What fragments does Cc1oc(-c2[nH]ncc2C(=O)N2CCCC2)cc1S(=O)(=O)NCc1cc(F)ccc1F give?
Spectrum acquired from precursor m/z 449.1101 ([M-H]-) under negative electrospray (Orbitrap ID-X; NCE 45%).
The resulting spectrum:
+++, 30-100%: 63.962 / 64.970 / 113.021 / 206.010 / 242.094 / 244.110 | ++, 5-30%: 164.083 / 172.028 / 187.999 / 202.099 / 203.994 / 214.100 | +, 0-5%: 79.957 / 323.132
